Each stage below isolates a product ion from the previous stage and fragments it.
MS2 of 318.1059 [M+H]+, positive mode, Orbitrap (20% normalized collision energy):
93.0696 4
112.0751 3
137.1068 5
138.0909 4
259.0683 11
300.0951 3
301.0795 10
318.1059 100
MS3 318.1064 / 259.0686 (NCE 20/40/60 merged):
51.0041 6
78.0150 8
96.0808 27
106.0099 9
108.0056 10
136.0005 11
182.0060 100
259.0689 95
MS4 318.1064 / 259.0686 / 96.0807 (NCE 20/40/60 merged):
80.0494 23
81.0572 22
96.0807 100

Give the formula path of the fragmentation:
C13H15F3N3O3+, minus C2H5NO gives C11H10F3N2O2+, minus C5F3NO2 gives C6H10N+
1. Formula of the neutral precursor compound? C13H14F3N3O3
2. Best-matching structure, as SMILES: O=C1CCC2CN(C(=O)c3coc(C(F)(F)F)n3)CCC2N1
